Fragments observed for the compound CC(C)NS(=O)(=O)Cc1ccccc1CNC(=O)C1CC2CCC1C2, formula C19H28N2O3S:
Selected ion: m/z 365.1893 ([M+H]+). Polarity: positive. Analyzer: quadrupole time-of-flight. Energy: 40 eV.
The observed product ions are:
(95.0860 | 100) (C7H11+) | (120.0813 | 83) (C8H10N+) | (118.0658 | 6) (C8H8N+) | (93.0703 | 6) (C7H9+) | (123.0811 | 6) (C8H11O+) | (91.0545 | 4) (C7H7+) | (184.0429 | 4) (C8H10NO2S+) | (67.0544 | 3) (C5H7+) | (242.1548 | 3) (C16H20NO+) | (166.0326 | 3) (C8H8NOS+)
Collision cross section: 187.0
